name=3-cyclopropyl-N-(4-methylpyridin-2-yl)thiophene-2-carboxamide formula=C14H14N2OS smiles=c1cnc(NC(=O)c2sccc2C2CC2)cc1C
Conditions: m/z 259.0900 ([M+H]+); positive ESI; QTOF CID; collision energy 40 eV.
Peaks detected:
# 30-100%
123.0270
# 5-30%
79.0550; 92.0503; 77.0393; 151.0217
# 0-5%
97.0115; 135.0560; 241.0801
